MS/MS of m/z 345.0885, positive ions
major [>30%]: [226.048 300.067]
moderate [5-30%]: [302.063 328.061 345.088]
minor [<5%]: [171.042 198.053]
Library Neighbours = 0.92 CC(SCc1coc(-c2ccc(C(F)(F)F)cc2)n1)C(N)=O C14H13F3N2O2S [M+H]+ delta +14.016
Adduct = [M+H]+
Formula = C15H15F3N2O2S
Fragments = 328.061 C15H13F3NO2S+; 300.067 C14H13F3NOS+; 226.048 C11H7F3NO+
Groups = amide, thioether, benzene ring, trifluoromethyl
Smiles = C(CC)(SCc1coc(-c2ccc(C(F)(F)F)cc2)n1)C(N)=O
Instrument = Bruker timsTOF Pro 2
Collision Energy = 20 eV
Ccs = 175.2
